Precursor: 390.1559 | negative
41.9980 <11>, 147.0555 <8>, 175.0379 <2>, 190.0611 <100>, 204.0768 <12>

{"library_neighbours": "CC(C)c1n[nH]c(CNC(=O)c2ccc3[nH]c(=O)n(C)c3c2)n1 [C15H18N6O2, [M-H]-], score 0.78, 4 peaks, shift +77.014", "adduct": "[M-H]-", "formula": "C21H21N5O3", "precursor_ion": "C21H20N5O3-", "fragments": "204.0768 C10H10N3O2-; 190.0611 C9H8N3O2-; 41.9980 CNO-", "diagnostic_ions": "41.9980 = cyanate", "name": "N-[2-(1H-INDOL-3-YL)ETHYL]-1,3,7-TRIMETHYL-2,4-DIOXO-1H,2H,3H,4H-PYRIDO[2,3-D]PYRIMIDINE-5-CARBOXAMIDE", "smiles": "Cc1cc(C(=O)NCCc2c[nH]c3ccccc23)c2c(=O)n(C)c(=O)n(C)c2n1", "instrument": "Orbitrap ID-X", "collision_energy": "NCE 60%"}
